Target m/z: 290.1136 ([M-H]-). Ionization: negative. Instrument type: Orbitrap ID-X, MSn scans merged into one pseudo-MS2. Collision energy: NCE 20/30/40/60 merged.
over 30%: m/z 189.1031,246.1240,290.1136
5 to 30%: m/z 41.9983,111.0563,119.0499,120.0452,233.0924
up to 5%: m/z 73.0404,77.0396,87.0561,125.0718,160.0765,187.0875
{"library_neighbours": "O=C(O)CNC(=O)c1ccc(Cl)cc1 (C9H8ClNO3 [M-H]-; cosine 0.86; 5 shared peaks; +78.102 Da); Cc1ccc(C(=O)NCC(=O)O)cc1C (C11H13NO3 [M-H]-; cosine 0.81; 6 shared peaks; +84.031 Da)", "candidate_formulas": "C9H18ClN7O2 (-0.6 ppm), C9H17F4N3O3 (+0.9 ppm), C13H20F2NO2P (+3.1 ppm), C14H17N3O4 (-3.5 ppm); 11 CHNOPSFCl formulas within 5 ppm", "formula": "C14H17N3O4", "smiles": "NCC(=O)N1CC(NC(=O)c2ccccc2)CC1C(=O)O", "name": "Danegaptide"}
